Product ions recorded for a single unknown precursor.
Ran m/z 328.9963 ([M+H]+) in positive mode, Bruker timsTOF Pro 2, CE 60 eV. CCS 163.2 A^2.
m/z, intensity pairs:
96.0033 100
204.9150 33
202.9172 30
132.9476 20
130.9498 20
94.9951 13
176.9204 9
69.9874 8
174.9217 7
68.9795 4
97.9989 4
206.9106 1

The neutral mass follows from [M+H]+ as 328.9963 - 1.0073 = 327.9890 Da.
Allowing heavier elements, C12H13BrN2O2S fits at +2.8 ppm (RDBE 7).
Identify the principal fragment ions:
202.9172 C6H4BrOS+, loss of C6H10N2O
174.9217 C5H4BrS+, loss of C7H10N2O2
96.0033 C5H4S+, loss of C7H10BrN2O2
94.9951 C5H3S+, loss of C7H11BrN2O2
Substructures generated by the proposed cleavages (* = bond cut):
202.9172 *C(=O)c1cc(Br)c(C)s1
174.9217 *c1cc(Br)c(C)s1
96.0033 *c1cc(*)c(C)s1
94.9951 *c1cc(*)c(C)s1
Final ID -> CN(Cc1cc(C)on1)C(=O)c1cc(Br)c(C)s1 | C12H13BrN2O2S
